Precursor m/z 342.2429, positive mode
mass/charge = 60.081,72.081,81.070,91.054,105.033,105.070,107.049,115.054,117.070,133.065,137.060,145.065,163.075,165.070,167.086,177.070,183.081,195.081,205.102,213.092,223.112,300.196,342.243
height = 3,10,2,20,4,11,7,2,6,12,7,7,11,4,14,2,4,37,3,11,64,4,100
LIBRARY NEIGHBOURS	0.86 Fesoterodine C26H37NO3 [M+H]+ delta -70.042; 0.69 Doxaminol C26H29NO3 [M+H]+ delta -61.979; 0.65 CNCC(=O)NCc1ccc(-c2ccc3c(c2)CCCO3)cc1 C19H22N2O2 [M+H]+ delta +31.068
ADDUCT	[M+H]+
NEUTRAL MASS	341.2355
FORMULA	C22H31NO2
FRAGMENTS	223.112 C16H15O+, 195.081 C14H11O+, 167.086 C13H11+, 133.065 C9H9O+, 91.054 C7H7+
DIAGNOSTIC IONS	107.049 = hydroxybenzyl, 91.054 = benzyl/tropylium
GROUPS	phenol, alcohol, tertiary amine, benzene ring
NAME	Desfesoterodine
SMILES	CC(C)N(CCC(c1ccccc1)c1cc(CO)ccc1O)C(C)C
INSTRUMENT	Orbitrap ID-X
COLLISION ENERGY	NCE 20/45/60 merged
